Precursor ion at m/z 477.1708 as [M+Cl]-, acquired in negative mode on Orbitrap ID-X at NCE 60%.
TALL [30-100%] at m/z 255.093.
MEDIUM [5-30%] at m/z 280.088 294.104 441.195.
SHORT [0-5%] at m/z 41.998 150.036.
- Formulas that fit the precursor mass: C19H32ClN6O2P (+0.2 ppm), C23H27FN4O4 (-0.5 ppm), C18H36ClFN4OS2 (+2.5 ppm), C17H36FN4O2PS2 (+2.9 ppm), C16H24F2N10O3 (+3.0 ppm); 77 CHNOPSFCl formulas within 5 ppm
- Which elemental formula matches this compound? C23H27FN4O4
- The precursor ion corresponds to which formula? C23H27ClFN4O4-
- Hallmark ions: 41.998 = cyanate
- Assigned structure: Cc1[nH]c(C=C2C(=O)Nc3ccc(F)cc32)c(C)c1C(=O)NCC(O)CN1CCOCC1
